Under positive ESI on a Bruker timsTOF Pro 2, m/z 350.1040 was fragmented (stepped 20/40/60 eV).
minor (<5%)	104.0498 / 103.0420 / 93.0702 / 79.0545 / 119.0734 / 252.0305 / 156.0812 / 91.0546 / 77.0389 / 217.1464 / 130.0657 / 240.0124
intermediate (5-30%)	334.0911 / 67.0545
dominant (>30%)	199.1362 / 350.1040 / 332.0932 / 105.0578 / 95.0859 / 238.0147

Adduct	[M+H]+
Formula	C15H18F3NO3S
Smiles	O=S(=O)(c1ccc(N2CC3CCC(O)CC3C2)cc1)C(F)(F)F
Name	rac-(3aR,5R,7aS)-2-(4-trifluoromethanesulfonylphenyl)-octahydro-1H-isoindol-5-ol
